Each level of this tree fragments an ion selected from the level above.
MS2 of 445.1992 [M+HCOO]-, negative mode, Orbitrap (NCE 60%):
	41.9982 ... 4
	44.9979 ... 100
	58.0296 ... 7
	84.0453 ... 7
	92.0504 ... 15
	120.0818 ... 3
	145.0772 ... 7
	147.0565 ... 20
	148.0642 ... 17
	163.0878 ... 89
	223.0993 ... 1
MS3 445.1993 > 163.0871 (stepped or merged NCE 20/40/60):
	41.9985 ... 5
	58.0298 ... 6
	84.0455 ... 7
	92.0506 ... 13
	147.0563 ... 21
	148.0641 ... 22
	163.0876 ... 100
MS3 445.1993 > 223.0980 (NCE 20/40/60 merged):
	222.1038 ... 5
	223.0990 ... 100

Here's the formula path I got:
C24H25N6O3- -(C15H14N4O2)-> C9H11N2O-
C24H25N6O3- -(C11H14N2O3)-> C13H11N4-
Question: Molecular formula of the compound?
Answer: C23H24N6O
Question: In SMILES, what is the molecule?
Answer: Cc1ccc(-c2nc3cnccn3c2NCCC(=O)NC(C)c2ccccn2)cc1
